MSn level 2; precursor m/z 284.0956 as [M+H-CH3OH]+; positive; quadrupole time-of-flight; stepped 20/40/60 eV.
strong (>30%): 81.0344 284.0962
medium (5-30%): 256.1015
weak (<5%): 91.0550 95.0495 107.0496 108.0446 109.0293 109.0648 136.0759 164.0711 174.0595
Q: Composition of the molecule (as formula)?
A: C14H21NO5S
Q: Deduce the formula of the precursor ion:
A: C13H18NO4S+
Q: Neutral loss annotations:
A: CO (carbon monoxide) to 256.1015
Q: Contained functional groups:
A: amide; sulfone; methoxy; furan
Q: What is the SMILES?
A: COCc1ccc(C(=O)N2CCC(C)(C)S(=O)(=O)CC2)o1
Q: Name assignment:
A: 4-[5-(methoxymethyl)furan-2-carbonyl]-7,7-dimethyl-1lambda6,4-thiazepane-1,1-dione
